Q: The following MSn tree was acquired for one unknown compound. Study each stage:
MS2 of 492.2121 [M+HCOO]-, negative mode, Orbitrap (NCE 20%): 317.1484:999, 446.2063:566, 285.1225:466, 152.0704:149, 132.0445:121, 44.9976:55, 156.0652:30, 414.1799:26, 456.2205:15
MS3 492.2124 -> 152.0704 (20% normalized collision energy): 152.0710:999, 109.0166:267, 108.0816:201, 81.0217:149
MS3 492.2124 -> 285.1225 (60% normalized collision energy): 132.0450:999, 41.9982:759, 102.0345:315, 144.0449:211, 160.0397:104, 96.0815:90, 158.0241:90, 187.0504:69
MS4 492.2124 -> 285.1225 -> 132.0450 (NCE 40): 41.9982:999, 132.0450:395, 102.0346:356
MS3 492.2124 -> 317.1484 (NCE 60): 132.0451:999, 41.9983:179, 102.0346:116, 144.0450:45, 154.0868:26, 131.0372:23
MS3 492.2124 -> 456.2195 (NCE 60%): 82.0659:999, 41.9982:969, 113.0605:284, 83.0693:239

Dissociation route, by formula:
C27H30N3O6- -(C11H13NO3)-> C16H17N2O3- -(C8H11NO2)-> C8H6NO-
C27H30N3O6- -(C10H9NO2)-> C17H21N2O4-
1. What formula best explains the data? C26H29N3O4
2. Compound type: Organic acids and derivatives > Carboxylic acids and derivatives
3. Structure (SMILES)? COC(=O)C(Cc1c[nH]c2ccccc12)NC(=O)C(CC(C)C)N1Cc2ccccc2C1=O
4. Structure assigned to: EiM08-03966
